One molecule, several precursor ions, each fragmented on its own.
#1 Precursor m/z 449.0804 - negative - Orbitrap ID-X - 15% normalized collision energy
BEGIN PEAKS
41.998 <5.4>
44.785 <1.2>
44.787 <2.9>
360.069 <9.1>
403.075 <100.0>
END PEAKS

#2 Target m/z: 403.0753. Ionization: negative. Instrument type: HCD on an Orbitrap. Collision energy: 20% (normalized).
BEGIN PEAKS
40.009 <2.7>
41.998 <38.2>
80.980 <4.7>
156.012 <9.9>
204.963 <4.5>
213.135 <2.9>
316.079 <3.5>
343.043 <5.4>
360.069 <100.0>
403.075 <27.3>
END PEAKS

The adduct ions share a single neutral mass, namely 404.0822 from 449.0804 as [M+HCOO]-, 404.0826 from 403.0753 as [M-H]-.
{"formula": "C14H20N4O6S2", "fragments": "from the [M-H]- precursor, 360.069 C13H18N3O5S2-; 343.043 C13H15N2O5S2-; 156.012 C6H6NO2S-; 80.980 C4HS-; 41.998 CNO-", "smiles": "COC(=O)c1csc(S(=O)(=O)N2CCN(C(C)C(=O)NC(N)=O)CC2)c1"}
